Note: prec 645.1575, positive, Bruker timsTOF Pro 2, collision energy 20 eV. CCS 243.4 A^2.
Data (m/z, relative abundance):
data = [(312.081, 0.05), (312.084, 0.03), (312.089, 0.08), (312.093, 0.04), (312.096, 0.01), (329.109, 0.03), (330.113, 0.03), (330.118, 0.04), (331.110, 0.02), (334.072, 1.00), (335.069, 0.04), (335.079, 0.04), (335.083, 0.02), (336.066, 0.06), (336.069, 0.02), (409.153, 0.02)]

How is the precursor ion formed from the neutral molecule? [2M+Na]+
Neutral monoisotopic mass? 311.0827
Which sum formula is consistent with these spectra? C14H17NO5S
